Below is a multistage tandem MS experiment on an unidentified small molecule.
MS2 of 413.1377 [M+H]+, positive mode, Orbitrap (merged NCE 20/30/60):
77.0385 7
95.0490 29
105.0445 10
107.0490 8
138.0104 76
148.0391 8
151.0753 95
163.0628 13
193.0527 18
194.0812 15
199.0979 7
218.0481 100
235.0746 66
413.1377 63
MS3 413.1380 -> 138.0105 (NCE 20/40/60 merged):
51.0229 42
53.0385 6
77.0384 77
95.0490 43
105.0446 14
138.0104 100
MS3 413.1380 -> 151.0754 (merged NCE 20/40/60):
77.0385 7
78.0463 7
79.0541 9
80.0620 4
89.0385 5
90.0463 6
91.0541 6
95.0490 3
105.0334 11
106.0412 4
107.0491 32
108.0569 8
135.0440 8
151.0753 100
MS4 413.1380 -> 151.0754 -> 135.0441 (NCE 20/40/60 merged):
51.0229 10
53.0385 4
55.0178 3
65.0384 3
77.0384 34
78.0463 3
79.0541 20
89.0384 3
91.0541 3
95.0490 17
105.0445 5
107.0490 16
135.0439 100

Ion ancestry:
C21H22ClN4O3+ -(C12H11ClN4O)-> C9H11O2+ -(CH4)-> C8H7O2+
Q: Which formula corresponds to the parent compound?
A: C21H21ClN4O3
Q: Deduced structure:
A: COc1ccc(CC(=O)NN=Cc2c(C)nn(-c3ccccc3)c2Cl)cc1OC
